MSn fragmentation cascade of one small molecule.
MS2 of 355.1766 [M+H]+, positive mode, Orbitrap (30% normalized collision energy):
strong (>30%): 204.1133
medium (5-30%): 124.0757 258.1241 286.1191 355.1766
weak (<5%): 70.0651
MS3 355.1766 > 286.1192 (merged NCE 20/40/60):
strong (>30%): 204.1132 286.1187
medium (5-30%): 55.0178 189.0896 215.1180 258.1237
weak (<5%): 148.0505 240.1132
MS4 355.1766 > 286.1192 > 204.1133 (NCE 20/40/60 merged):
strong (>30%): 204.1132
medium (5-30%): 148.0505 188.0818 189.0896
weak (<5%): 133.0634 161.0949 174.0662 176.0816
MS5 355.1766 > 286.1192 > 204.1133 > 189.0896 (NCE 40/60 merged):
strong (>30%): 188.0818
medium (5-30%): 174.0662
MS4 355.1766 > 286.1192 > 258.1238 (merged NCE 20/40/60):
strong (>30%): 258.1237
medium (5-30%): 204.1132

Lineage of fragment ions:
C19H23N4O3+ -(C4H7N)-> C15H16N3O3+ -(C4H2O2)-> C11H14N3O+ -(CH3)-> C10H11N3O+
C19H23N4O3+ -(C4H7N)-> C15H16N3O3+ -(CO)-> C14H16N3O2+
Top-ranked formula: C19H22N4O3
Give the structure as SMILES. o1nc(-c2cc3c([nH]c2=O)C(C)CCC3)nc1C1CC(=O)N(C2CC2)C1
